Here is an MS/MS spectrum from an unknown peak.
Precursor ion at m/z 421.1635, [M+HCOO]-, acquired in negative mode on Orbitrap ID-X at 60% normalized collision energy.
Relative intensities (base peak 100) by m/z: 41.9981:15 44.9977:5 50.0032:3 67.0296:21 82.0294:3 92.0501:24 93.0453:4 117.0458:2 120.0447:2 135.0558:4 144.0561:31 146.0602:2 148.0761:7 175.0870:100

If [M+HCOO]- is correct, the neutral compound is 421.1635 - 44.9982 = 376.1653 Da.
Accurate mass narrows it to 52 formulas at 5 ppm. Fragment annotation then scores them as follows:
C15H23F3N6S -1.1 ppm, 100%
C20H20N6O2 +1.4 ppm, 100%
C15H21ClN10 +3.7 ppm, 100%
C15H21ClN10 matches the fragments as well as C20H20N6O2; still, the formula is C20H20N6O2 (+1.4 ppm, RDBE 14).
Top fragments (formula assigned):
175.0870 C10H11N2O-, loss of C11H10N4O3
148.0761 C9H10NO-, loss of C12H11N5O3
144.0561 C8H6N3-, loss of C13H15N3O4
135.0558 C7H7N2O-, loss of C14H14N4O3
92.0501 C6H6N-, loss of C15H15N5O4
67.0296 C3H3N2-, loss of C18H18N4O4
41.9981 CNO-, loss of C20H21N5O3; cyanate
Compound: O=C(NCc1cccnc1-n1ccnc1)Nc1cccc(C(=O)NC2CC2)c1; Formula: C20H20N6O2
